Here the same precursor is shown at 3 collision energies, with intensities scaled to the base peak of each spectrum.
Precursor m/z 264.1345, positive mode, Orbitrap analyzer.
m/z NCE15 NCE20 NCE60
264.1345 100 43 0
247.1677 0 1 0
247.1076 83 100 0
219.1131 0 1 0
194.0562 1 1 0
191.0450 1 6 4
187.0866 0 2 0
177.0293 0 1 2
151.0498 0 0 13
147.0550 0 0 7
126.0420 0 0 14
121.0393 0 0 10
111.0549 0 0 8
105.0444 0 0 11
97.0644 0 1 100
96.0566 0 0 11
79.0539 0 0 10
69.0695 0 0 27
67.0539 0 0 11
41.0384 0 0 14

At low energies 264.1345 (C13H18N3O3+) dominates the spectrum; 97.0644 (C6H9O+) does so at high energies.
So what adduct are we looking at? [M+H]+
Label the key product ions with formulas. 247.1076 C13H15N2O3+; 151.0498 C7H7N2O2+; 105.0444 C6H5N2+; 97.0644 C6H9O+; 69.0695 C5H9+; 67.0539 C5H7+; 41.0384 C3H5+
Formula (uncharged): C13H17N3O3
Molecular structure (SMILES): COc1ncc(NC(=O)C2CC2(C)C)cc1C(N)=O
